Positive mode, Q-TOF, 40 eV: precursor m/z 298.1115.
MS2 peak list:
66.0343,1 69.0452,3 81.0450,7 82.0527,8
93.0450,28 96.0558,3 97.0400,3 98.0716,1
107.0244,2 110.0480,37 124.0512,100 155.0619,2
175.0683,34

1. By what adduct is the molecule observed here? [M+H]+
2. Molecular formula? C12H13F2N5O2
3. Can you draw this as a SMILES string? Cn1cc(NC(=O)Nc2cccc(OCC(F)F)n2)cn1
